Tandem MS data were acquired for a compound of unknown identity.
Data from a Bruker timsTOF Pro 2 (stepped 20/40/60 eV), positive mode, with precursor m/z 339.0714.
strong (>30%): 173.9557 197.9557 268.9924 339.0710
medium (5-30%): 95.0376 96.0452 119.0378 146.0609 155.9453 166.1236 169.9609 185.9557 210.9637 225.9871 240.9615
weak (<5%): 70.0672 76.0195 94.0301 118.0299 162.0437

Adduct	[M+H]+
Precursor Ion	C15H20BrN2O2+
Fragments	268.9924 C10H10BrN2O2+; 240.9615 C8H6BrN2O2+; 197.9557 C7H5BrNO+; 173.9557 C5H5BrNO+; 155.9453 C5H3BrN+
Formula	C15H19BrN2O2
Rdbe	7
Groups	amide, pyridine, pyrrolidine, aryl bromide
Name	1-{3-[(5-bromopyridin-3-yl)oxy]pyrrolidin-1-yl}-2-cyclopropylpropan-1-one
Smiles	CC(C(=O)N1CCC(Oc2cncc(Br)c2)C1)C1CC1
